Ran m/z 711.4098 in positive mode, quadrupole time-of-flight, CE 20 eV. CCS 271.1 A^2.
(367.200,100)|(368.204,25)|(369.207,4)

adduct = [2M+Na]+
formula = C20H28N2O3
